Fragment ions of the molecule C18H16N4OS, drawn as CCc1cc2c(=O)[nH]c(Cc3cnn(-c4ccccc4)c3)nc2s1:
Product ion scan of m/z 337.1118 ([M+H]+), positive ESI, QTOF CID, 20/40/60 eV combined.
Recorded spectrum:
[337.1129, 100] C18H17N4OS+
[166.0326, 65]
[193.0437, 42] C9H9N2OS+
[150.0369, 12]
[157.0765, 9] C10H9N2+
[178.0198, 8] C8H6N2OS+
[151.0091, 7]
[244.0548, 6] C12H10N3OS+
[320.0862, 5] C18H14N3OS+
[77.0387, 5] C6H5+
[202.0200, 5]
[110.0062, 4]
[168.0290, 4]
[110.0187, 4]
[217.0437, 3]
[163.0329, 3] C8H7N2S+
[195.0406, 3]
[164.0171, 3] C8H6NOS+
[130.0655, 2]
[128.0498, 2] C9H6N+
